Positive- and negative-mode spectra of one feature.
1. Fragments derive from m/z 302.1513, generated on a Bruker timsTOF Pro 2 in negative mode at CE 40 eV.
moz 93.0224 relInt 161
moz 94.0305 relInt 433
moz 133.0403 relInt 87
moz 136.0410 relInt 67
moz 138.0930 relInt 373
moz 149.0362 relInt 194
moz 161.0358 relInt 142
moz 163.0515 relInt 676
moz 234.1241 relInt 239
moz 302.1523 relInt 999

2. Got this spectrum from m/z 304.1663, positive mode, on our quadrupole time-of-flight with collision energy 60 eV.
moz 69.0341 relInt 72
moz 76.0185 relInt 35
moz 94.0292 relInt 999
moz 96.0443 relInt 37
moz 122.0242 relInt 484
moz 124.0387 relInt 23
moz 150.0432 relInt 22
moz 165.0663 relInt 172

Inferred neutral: 303.1586 from 302.1513 as [M-H]-, 303.1590 from 304.1663 as [M+H]+
- Formula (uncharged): C16H21N3O3
- MS2 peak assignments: from the [M-H]- precursor, 234.1241 C12H16N3O2-; 163.0515 C8H7N2O2-; 149.0362 C7H5N2O2-; 138.0930 C8H12NO-; 94.0305 C5H4NO-
- SMILES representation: CC1(C)CN(C(=O)C2CC2)CCN1C(=O)c1cncc(O)c1
- What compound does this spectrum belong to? 5-(4-cyclopropanecarbonyl-2,2-dimethylpiperazine-1-carbonyl)pyridin-3-ol
